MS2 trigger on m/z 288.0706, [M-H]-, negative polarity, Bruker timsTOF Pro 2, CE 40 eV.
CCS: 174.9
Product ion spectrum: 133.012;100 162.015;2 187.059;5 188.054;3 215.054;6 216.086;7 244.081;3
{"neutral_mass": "289.0773", "formula": "C15H15NO3S", "smiles": "O=C(O)C1CCN(C(=O)c2csc3ccccc23)CC1", "name": "1-(1-benzothiophene-3-carbonyl)piperidine-4-carboxylic acid"}
